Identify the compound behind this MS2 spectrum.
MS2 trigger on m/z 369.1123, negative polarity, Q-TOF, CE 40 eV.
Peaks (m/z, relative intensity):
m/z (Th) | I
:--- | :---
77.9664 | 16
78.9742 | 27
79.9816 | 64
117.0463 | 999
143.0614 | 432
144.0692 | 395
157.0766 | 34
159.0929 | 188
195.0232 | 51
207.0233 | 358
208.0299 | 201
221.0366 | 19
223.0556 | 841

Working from [M-H]-: M = 369.1123 + 1.0073 = 370.1196 Da.
Within 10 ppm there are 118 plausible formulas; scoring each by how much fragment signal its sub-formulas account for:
C16H22N2O6S -0.8 ppm, 99%
C14H16F2N6O4 -1.4 ppm, 97%
C12H19ClN10S -2.1 ppm, 97%
C15H20FN4O4P -2.8 ppm, 100%
C17H18N6O2S -4.4 ppm, 100%
Equal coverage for C17H18N6O2S and C15H20FN4O4P in the MS/MS; the formula we report is C17H18N6O2S (-4.4 ppm, RDBE 12).
Fragment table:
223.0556 C10H11N2O2S-, loss of C7H6N4
207.0233 C9H7N2O2S-, loss of C8H10N4
195.0232 C8H7N2O2S-, loss of C9H10N4
79.9816 H2NO2S-, loss of C17H15N5
Which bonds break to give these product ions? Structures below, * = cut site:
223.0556 *CN1c2ccc(S(N)(=O)=O)cc2CC1C
207.0233 *CN1c2ccc(S(N)(=O)=O)cc2CC1*
195.0232 *C1Cc2cc(S(N)(=O)=O)ccc2N1*
79.9816 *S(N)(=O)=O
Conclusion: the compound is CC1Cc2cc(S(N)(=O)=O)ccc2N1Cc1nnnn1-c1ccccc1, formula C17H18N6O2S.
